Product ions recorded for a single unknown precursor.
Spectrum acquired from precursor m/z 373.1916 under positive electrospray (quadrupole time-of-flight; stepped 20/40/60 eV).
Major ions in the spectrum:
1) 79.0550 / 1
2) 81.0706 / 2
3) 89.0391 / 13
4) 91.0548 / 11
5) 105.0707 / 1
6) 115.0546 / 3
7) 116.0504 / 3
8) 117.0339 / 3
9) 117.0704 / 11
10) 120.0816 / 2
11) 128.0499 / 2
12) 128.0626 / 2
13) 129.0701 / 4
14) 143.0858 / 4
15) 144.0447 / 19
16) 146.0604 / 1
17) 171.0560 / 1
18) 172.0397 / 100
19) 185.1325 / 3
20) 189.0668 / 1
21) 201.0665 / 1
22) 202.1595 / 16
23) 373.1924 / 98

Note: [M+H]+ assumed; M = 373.1916 - 1.0073 = 372.1843 Da.
Of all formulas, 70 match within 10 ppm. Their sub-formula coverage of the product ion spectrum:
C16H26ClFN6O +0.7 ppm, 89%
C15H26FN6O2P +1.2 ppm, 50%
C24H24N2O2 +1.5 ppm, 99%
C21H25FN2O3 -1.6 ppm, 99%
C14H30F2N4OS2 +3.8 ppm, 51%
Result: C24H24N2O2 (+1.5 ppm, RDBE 14). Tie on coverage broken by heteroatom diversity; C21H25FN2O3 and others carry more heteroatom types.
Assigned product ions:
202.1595 C14H20N+, loss of C10H5NO2
172.0397 C10H6NO2+, loss of C14H19N
144.0447 C9H6NO+, loss of C15H19NO
117.0704 C9H9+, loss of C15H16N2O2
89.0391 C7H5+, loss of C17H20N2O2
Annotation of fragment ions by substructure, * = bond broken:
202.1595 *N1CC(c2ccccc2)C2CCCCC21
172.0397 *C(=O)c1c[nH]c(=O)c2ccccc12
144.0447 *c1c[nH]c(=O)c2ccccc12
89.0391 *C(*)c1ccccc1
Candidate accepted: O=C(c1c[nH]c(=O)c2ccccc12)N1CC(c2ccccc2)C2CCCCC21, C24H24N2O2.
